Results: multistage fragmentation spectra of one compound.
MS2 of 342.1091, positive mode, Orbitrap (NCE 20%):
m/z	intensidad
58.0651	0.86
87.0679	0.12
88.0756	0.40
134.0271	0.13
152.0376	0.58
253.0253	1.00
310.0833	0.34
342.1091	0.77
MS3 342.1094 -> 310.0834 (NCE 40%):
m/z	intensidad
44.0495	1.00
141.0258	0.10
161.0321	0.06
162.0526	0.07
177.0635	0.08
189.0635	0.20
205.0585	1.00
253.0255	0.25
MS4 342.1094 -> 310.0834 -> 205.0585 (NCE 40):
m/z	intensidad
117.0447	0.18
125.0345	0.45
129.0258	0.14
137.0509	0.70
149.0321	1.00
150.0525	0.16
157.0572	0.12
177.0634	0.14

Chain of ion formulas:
C12H19F3N3O3S+ -(CH4O)-> C11H15F3N3O2S+
Q: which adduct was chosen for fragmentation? [M+H]+
Proposed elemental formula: C12H18F3N3O3S
SMILES: CCNc1ncc(S(=O)(=O)N(C)CCOC)cc1C(F)(F)F
